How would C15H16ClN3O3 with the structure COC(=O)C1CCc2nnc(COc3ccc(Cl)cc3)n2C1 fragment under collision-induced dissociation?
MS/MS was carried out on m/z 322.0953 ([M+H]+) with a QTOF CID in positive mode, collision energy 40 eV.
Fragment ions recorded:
MZ  rel. int. %
136.0874  100
137.0947  51
195.1009  33
180.0774  4
194.0936  3
134.0720  2
